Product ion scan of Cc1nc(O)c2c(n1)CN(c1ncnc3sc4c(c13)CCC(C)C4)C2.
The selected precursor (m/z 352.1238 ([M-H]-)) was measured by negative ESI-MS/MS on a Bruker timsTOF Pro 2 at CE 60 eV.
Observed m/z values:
strong (>30%): 148.0516 [C7H6N3O-] 123.0562 [C6H7N2O-]
medium (5-30%): 214.0451 [C11H8N3S-] 268.0895 137.0715 [C7H9N2O-] 252.0613 214.0394 176.0504 120.0566 [C6H6N3-] 224.0262 176.0556 266.0766 200.0308 249.0194 242.0791 137.0749
CCS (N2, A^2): 191.2
